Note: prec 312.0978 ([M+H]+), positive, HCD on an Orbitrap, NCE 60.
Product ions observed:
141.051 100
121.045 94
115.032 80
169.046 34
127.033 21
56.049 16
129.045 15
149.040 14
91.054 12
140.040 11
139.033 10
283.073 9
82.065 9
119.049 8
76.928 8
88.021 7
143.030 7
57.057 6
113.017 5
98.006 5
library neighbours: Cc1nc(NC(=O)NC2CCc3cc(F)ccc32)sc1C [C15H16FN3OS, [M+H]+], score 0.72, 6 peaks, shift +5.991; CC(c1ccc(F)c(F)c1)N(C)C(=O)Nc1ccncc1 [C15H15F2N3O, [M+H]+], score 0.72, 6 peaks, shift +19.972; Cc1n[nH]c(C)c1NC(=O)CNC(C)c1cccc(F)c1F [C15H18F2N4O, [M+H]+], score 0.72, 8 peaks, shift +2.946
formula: C14H15F2N3OS
name: Etamicastat
smiles: NCCc1c[nH]c(=S)n1C1COc2c(F)cc(F)cc2C1
